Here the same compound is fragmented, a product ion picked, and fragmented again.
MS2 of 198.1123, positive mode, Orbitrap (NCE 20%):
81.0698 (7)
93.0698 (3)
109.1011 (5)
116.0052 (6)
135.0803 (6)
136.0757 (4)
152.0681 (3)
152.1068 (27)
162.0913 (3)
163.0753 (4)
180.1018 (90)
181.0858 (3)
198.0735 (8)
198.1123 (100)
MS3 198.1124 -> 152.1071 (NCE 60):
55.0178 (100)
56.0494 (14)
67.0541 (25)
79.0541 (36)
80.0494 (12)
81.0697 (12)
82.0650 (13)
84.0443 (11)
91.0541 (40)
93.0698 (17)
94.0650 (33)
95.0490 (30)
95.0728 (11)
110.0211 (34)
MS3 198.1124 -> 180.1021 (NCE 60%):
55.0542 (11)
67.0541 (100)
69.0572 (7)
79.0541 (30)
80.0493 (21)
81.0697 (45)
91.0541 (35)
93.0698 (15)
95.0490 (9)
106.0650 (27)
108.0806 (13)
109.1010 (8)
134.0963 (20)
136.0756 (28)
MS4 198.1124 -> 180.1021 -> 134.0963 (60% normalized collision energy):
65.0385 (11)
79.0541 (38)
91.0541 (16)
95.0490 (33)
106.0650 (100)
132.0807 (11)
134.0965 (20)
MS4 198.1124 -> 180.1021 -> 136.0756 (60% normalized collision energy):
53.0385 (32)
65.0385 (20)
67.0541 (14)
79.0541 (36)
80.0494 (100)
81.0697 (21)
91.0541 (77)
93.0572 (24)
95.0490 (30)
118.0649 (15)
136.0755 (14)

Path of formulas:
C10H16NO3+ -(CH2O2)-> C9H14NO+
C10H16NO3+ -(H2O)-> C10H14NO2+ -(CH2O2)-> C9H12N+
C10H16NO3+ -(H2O)-> C10H14NO2+ -(C2H4O)-> C8H10NO+
1. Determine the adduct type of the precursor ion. [M+H]+
2. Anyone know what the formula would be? C10H15NO3
3. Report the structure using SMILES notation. C1CCC2NC(=O)CC(C(=O)O)C2C1
